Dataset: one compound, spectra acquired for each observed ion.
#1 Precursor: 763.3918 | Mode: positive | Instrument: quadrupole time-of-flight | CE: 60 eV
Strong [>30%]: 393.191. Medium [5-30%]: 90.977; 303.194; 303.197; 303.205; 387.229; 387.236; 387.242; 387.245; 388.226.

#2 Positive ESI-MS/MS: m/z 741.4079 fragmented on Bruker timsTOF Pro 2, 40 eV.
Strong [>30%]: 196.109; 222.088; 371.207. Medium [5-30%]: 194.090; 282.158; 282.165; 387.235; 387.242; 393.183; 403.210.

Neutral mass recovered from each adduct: 370.2013 from 763.3918 as [2M+Na]+, 370.2003 from 741.4079 as [2M+H]+.
Formula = C20H26N4O3
Fragments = from the [2M+Na]+ precursor, 393.191 C20H26N4NaO3+, 90.977 C3NaO2+
Smiles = CCc1ccc(CC)c(NC(=O)C2OCC(=O)N(C)C2c2cnn(C)c2)c1
